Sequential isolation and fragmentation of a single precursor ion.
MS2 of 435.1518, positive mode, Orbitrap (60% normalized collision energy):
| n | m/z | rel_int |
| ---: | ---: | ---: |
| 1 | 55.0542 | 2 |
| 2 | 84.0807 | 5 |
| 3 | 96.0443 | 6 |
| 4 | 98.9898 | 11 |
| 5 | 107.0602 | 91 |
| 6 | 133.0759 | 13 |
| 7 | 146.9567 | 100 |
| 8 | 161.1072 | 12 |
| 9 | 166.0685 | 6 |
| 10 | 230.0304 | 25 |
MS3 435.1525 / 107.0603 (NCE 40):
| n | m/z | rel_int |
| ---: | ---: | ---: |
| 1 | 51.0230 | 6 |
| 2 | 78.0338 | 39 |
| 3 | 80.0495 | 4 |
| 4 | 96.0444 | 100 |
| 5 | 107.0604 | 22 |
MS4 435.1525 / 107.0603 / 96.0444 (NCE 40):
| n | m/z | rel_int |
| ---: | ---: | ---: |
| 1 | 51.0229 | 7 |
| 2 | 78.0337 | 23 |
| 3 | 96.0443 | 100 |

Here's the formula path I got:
C20H27N4O3S2+, minus C14H20N2O3S2 gives C6H7N2+
{"adduct": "[M+H]+", "formula": "C20H26N4O3S2", "smiles": "O=C(NC1CCN(c2ccccn2)CC1)C1CCCCN1S(=O)(=O)c1cccs1"}
